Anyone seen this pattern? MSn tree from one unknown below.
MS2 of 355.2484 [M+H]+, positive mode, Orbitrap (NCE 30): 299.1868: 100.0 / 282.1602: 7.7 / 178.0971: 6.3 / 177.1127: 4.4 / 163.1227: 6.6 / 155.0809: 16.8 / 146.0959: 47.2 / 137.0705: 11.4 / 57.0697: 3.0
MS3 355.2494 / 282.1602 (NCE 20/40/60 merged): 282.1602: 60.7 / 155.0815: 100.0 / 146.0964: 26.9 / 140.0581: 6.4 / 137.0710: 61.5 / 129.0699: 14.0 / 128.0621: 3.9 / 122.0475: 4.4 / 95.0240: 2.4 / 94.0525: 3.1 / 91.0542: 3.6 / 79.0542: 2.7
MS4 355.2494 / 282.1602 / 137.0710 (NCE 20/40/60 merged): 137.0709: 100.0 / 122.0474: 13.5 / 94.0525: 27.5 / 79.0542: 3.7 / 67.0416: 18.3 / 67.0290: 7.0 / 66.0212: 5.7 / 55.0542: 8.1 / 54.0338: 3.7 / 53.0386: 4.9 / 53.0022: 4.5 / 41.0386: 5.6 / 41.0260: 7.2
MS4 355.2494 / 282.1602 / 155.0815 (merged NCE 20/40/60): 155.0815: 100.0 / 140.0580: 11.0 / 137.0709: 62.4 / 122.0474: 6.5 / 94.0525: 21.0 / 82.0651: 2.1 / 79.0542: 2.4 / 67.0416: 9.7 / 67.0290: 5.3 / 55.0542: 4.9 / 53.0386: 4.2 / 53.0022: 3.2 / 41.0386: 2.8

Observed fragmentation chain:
C21H31N4O+, minus C4H11N gives C17H20N3O+, minus C10H11N gives C7H9N2O+
Give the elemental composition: C21H30N4O. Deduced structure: CC(C)c1cc(C(=O)N2CC(N)C(c3ccccc3)C2)nn1C(C)(C)C.
